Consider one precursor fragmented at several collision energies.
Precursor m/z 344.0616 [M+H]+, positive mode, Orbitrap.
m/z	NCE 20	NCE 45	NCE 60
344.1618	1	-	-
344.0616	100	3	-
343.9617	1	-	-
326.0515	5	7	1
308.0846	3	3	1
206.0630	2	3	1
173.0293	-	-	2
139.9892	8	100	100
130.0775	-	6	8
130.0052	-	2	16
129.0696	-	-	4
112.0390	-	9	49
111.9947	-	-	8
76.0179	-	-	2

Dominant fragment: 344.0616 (C17H15ClN3OS+) at low energy, 139.9892 (C6H3ClNO+) at high energy.
Fragments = 139.9892 C6H3ClNO+
Formula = C17H14ClN3OS
Smiles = Cc1ccc(-c2csc(NC(=O)c3cccnc3Cl)n2)c(C)c1
